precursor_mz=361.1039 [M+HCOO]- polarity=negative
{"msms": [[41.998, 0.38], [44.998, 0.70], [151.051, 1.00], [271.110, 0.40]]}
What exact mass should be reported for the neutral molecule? 316.1059. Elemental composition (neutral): C16H16N2O5. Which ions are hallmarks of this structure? 41.998 = cyanate. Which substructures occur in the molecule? carboxylic acid, amide, methoxy, benzene ring, pyridine. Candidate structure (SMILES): COc1ccc(C(=O)NCc2ccc(OC)c(C(=O)O)c2)cn1. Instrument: Orbitrap ID-X. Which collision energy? NCE 20/30/60 merged.
